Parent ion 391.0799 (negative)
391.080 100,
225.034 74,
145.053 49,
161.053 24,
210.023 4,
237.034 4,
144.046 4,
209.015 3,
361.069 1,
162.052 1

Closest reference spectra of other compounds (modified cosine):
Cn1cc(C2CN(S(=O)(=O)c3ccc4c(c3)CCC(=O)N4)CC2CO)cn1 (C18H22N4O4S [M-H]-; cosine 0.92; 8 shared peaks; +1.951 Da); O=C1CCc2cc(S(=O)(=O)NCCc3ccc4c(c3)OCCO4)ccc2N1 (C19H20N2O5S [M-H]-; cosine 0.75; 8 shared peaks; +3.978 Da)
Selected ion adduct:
[M-H]-
So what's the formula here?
C18H20N2O4S2
Best-matching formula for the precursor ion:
C18H19N2O4S2-
Which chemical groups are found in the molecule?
lactam; alcohol; sulfonamide; benzene ring; pyrrolidine; thiophene
Tentative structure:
O=C1CCc2cc(S(=O)(=O)N3CC(CO)C(c4ccsc4)C3)ccc2N1
Can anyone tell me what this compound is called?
6-{[3-(hydroxymethyl)-4-(thiophen-3-yl)pyrrolidin-1-yl]sulfonyl}-1,2,3,4-tetrahydroquinolin-2-one
Instrument:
Bruker timsTOF Pro 2
CE:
stepped 20/40/60 eV
Collision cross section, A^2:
190.0
